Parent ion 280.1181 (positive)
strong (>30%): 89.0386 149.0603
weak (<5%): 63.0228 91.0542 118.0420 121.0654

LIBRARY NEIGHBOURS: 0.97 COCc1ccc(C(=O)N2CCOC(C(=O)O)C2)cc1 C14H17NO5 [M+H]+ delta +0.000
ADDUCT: [M+H]+
CANDIDATE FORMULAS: C14H17NO5 (+0.5 ppm), C11H18FNO6 (-3.6 ppm), C9H18ClN5O3 (+3.6 ppm), C15H13N5O (-4.3 ppm); 17 CHNOPSFCl formulas within 10 ppm
FORMULA: C14H17NO5
SMILES: C(OC)c1ccc(C(=O)N2CCOCC2C(=O)O)cc1
NAME: 4-[4-(methoxymethyl)benzoyl]morpholine-3-carboxylic acid
INSTRUMENT: Bruker timsTOF Pro 2
COLLISION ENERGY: stepped 20/40/60 eV
CCS: 163.7
